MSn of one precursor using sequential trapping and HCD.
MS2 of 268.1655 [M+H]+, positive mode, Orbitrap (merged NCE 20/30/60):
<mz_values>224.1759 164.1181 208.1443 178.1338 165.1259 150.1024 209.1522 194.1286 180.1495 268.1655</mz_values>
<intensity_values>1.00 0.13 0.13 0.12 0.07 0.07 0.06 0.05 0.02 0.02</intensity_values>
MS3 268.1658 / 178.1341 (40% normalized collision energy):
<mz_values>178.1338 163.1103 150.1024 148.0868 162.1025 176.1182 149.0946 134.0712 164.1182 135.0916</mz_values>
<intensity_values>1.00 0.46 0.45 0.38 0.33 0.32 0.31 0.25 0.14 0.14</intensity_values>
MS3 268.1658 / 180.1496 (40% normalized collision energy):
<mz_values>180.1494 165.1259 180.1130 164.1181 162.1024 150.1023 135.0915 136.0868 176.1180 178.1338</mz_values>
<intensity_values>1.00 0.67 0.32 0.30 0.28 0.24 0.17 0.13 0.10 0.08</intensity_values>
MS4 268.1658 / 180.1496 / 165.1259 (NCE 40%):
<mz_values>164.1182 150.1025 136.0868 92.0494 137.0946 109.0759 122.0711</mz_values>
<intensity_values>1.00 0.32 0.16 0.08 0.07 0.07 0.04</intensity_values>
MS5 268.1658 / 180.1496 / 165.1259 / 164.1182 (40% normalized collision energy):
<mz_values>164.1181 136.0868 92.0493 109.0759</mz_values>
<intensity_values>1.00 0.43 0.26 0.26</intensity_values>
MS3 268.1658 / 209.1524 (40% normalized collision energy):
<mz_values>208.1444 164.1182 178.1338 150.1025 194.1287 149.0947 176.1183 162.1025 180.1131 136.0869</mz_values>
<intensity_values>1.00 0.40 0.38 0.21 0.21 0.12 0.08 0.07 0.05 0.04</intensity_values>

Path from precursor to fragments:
C13H22N3O3+, minus C3H6O3 gives C10H16N3+
C13H22N3O3+, minus C3H4O3 gives C10H18N3+, minus CH3 gives C9H15N3+, minus H gives C9H14N3+
C13H22N3O3+, minus C2H3O2 gives C11H19N3O+
FORMULA: C13H21N3O3
SMILES: CCN(CCO)c1cc(C(C)(C)C)nc(C(=O)O)n1
